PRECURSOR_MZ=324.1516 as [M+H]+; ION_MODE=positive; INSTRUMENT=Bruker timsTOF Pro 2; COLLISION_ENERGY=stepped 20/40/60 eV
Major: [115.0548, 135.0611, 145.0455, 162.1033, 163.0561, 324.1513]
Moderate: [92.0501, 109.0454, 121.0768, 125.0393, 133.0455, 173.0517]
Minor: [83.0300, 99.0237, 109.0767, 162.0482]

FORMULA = C19H18FN3O
SMILES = N#CCCN(Cc1ccccn1)C(=O)C1CC1c1cccc(F)c1
NAME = N-(2-cyanoethyl)-2-(3-fluorophenyl)-N-[(pyridin-2-yl)methyl]cyclopropane-1-carboxamide
